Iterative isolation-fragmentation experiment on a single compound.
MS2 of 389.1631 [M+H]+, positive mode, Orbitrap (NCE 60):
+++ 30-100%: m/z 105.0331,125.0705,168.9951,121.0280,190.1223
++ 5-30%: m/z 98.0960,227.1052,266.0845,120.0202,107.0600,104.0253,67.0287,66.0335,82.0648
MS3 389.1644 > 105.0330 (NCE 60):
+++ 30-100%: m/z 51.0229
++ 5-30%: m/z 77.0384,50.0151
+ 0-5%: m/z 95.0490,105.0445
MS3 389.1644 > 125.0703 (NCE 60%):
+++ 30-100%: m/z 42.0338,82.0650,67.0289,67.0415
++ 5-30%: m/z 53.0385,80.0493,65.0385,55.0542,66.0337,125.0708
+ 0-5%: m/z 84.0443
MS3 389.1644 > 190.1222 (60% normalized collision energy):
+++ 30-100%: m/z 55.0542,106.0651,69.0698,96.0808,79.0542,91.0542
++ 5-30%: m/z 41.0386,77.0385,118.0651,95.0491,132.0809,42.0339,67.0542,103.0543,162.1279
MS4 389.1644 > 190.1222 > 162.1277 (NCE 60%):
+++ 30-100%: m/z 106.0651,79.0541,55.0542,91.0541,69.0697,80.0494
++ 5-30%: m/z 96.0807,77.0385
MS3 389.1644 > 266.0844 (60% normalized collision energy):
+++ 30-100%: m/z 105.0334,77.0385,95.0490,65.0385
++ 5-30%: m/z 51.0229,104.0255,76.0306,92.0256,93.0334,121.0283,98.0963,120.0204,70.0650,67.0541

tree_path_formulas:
C19H25N4O3S+ -(C12H20N4O2S)-> C7H5O+
C19H25N4O3S+ -(C6H9N3)-> C13H16NO3S+
{"formula": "C19H24N4O3S", "smiles": "c1(NC(=O)c2cccc(S(=O)(=O)N3CCCCCC3)c2)nc(C)cc(C)n1"}
